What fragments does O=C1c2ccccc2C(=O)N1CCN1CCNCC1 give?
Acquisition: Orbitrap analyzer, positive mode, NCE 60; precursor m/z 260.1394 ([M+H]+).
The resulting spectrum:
174.0551:868[C10H8NO2+] 148.0391:37[C8H6NO2+] 147.0439:999 133.0282:51[C8H5O2+] 130.0285:288[C8H4NO+] 129.0333:311[C9H5O+] 103.0539:27 91.0539:26[C7H7+]
